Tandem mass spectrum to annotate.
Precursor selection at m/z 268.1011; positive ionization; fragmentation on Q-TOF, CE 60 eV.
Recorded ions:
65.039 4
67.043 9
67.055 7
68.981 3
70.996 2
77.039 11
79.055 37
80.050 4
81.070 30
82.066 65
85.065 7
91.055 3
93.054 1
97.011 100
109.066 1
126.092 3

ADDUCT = [M+H]+
FORMULA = C13H17NO3S
SMILES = O=C(O)CCC1CCN(C(=O)Cc2ccsc2)C1
